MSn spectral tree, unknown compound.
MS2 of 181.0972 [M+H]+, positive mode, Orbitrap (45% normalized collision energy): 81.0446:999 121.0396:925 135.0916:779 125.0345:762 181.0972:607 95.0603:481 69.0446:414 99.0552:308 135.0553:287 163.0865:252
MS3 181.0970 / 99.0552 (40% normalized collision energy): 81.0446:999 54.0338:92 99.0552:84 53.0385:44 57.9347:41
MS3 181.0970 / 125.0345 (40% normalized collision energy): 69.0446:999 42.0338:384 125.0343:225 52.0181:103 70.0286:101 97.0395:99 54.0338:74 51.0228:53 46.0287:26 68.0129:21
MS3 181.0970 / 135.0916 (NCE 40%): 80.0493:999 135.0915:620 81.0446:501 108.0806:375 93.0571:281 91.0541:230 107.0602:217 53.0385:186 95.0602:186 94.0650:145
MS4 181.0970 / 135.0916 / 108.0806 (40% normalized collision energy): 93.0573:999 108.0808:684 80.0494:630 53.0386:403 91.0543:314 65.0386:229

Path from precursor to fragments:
C9H13N2O2+, minus C5H6O gives C4H7N2O+
C9H13N2O2+, minus C4H8 gives C5H5N2O2+
C9H13N2O2+, minus CH2O2 gives C8H11N2+, minus CHN gives C7H10N+
{"formula": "C9H12N2O2", "smiles": "C1c2c(C(=O)O)cnn2CCC1C"}
